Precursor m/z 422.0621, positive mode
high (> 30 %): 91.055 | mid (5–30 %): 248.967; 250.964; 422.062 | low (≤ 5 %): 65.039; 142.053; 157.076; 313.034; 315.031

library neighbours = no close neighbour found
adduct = [M+H]+
neutral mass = 421.0538
formula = C20H16BrN5O
fragments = 248.967 C10H6BrN2O+; 91.055 C7H7+
groups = amide, benzene ring, pyrazole, aryl bromide
smiles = O=C(Nc1cnn(Cc2ccccc2)c1)c1cnn(-c2ccc(Br)cc2)c1
name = N-(1-benzyl-1H-pyrazol-4-yl)-1-(4-bromophenyl)-1H-pyrazole-4-carboxamide
instrument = Bruker timsTOF Pro 2
collision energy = stepped 20/40/60 eV
ccs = 206.9
